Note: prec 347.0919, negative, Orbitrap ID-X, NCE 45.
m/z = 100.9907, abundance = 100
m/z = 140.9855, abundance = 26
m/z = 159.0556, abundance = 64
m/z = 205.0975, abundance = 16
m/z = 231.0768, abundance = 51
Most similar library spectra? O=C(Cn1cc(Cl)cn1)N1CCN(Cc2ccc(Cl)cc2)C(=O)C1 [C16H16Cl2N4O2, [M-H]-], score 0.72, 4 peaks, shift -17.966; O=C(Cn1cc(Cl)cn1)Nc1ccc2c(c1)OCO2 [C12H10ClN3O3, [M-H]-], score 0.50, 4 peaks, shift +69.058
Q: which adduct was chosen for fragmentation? [M-H]-
What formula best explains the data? C16H17ClN4O3
Product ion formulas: 231.0768 C12H11N2O3-, 140.9855 C5H2ClN2O-, 100.9907 C3H2ClN2-
Calculate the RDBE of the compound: 10
Detected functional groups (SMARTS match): amide; methoxy; benzene ring; pyrazole; aryl chloride
Can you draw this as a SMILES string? COCC(=O)N1CCc2cc(NC(=O)Cn3cc(Cl)cn3)ccc21
